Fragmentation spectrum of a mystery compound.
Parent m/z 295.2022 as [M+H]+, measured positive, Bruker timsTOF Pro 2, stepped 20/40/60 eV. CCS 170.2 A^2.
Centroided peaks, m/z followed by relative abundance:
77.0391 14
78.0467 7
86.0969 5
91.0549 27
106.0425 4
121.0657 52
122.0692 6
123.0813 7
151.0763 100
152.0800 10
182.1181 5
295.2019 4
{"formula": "C16H26N2O3", "smiles": "COc1ccc(OC)c(CN(C)C(=O)C(N)C(C)(C)C)c1"}
